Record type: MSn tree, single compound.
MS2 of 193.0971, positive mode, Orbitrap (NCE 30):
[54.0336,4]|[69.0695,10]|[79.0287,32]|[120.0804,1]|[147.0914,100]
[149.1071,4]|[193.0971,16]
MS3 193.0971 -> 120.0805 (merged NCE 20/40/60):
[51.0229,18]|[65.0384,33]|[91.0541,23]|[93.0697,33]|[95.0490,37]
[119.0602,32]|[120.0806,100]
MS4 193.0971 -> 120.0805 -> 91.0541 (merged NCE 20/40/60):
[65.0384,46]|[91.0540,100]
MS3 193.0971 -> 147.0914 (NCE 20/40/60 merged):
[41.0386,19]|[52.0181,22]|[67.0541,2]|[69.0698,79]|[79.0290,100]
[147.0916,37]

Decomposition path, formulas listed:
C10H13N2O2+ -(CH2O2)-> C9H11N2+
Ion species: [M+H]+. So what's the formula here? C10H12N2O2. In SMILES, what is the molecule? O=C(O)c1ccnc(C2CCCC2)n1.
